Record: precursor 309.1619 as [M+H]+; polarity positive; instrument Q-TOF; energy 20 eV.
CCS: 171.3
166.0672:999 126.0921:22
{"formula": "C16H21FN2O3", "fragments": "166.0672 C9H9FNO+", "rdbe": "7", "smiles": "CCN1CC(COC(=O)c2ccc(N(C)C)cc2F)CC1=O", "name": "(1-ethyl-5-oxopyrrolidin-3-yl)methyl 4-(dimethylamino)-2-fluorobenzoate"}
